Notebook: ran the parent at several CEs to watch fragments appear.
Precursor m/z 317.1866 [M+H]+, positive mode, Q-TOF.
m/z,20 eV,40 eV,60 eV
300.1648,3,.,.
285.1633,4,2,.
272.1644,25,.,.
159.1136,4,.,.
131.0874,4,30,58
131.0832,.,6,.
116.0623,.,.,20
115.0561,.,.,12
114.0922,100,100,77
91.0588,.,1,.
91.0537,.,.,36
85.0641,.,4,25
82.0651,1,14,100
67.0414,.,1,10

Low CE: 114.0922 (C6H12NO+) most intense. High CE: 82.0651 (C5H8N+) most intense.
Assign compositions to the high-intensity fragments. 131.0874 C10H11+, 116.0623 C9H8+, 115.0561 C9H7+, 114.0922 C6H12NO+, 91.0537 C7H7+, 85.0641 C5H9O+, 82.0651 C5H8N+, 67.0414 C4H5N+. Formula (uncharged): C18H24N2O3. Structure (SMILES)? COCC1(C(N)=O)CCCN1C(=O)Cc1ccc2c(c1)CCC2. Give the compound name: 1-[2-(2,3-dihydro-1H-inden-5-yl)acetyl]-2-(methoxymethyl)pyrrolidine-2-carboxamide.
